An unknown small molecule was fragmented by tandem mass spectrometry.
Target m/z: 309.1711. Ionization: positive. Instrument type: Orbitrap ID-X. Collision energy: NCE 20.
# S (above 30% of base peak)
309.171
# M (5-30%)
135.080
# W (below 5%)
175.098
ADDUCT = [M+H]+
NEUTRAL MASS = 308.1637
PRECURSOR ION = C18H21N4O+
FRAGMENTS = 175.098 C9H11N4+, 135.080 C9H11O+
FORMULA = C18H20N4O
RDBE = 11
GROUPS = methoxy, benzene ring, pyrazole
SMILES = COc1cccc(CCNc2nccn3nc(C4CC4)cc23)c1
NAME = 2-cyclopropyl-N-[2-(3-methoxyphenyl)ethyl]pyrazolo[1,5-a]pyrazin-4-amine
